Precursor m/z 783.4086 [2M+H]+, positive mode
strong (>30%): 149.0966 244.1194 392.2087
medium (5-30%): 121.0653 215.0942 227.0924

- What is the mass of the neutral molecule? 391.2008
- What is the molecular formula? C22H25N5O2
- Total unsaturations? 13
- Candidate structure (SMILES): COc1ccccc1C(C)(C)NCc1nnc2n(C)c(=O)c3cc(C)ccc3n12
- Which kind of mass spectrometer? Bruker timsTOF Pro 2
- CE: 20/40/60 eV combined
- CCS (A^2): 269.1
